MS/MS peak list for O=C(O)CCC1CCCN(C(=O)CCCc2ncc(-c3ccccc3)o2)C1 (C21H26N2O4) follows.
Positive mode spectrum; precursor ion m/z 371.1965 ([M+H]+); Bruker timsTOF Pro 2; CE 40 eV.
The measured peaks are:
96.0815  0.02; 105.0341  0.30; 129.0707  0.03; 158.0972  0.03; 158.1186  0.04; 186.0924  0.37; 214.0869  1.00
Ion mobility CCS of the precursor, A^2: 195.2
